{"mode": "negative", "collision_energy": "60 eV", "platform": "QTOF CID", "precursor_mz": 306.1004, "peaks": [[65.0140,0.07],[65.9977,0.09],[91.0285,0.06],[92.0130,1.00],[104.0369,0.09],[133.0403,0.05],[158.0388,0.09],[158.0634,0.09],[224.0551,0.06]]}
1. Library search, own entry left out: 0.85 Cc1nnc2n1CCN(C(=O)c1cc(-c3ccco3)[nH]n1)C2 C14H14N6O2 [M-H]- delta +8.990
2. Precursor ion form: [M-H]-
3. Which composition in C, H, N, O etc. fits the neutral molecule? C16H13N5O2
4. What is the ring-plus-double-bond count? 13
5. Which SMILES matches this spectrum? Cn1cnc2cc(NC(=O)c3cc(-c4ccco4)[nH]n3)ccc21
6. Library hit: 5-(furan-2-yl)-N-(1-methyl-1H-1,3-benzodiazol-5-yl)-1H-pyrazole-3-carboxamide
